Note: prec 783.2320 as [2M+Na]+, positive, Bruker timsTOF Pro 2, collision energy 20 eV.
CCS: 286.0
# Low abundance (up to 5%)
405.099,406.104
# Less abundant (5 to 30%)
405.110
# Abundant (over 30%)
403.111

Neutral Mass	380.1206
Formula	C18H21FN2O4S
Rdbe	9
